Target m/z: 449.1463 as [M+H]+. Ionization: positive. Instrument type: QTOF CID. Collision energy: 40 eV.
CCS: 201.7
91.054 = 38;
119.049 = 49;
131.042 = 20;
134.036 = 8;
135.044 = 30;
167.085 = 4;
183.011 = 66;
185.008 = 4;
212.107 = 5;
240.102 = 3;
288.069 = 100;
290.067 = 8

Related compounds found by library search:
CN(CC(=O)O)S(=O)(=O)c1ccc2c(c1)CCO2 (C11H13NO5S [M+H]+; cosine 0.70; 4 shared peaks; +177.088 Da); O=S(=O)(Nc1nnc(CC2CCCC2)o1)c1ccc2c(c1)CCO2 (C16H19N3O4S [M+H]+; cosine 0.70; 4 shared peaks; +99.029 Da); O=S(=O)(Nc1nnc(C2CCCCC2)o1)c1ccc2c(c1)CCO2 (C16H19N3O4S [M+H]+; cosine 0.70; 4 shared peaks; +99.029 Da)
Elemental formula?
C21H22F2N4O3S
Ion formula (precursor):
C21H23F2N4O3S+
Assigned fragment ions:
288.069 C15H14NO3S+; 119.049 C8H7O+; 91.054 C7H7+
In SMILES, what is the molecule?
c1(CN(C)C(=O)c2cc(S(=O)(=O)NCc3ccccc3)ccc2C)nccn1C(F)F
